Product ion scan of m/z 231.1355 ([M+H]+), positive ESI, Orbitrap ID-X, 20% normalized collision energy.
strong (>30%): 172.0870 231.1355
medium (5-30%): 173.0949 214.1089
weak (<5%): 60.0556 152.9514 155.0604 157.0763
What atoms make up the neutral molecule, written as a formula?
C11H14N6
What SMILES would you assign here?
C1(=NN=C(N)N)CCc2c(C(=N)N)cccc21
What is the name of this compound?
Sardomozide
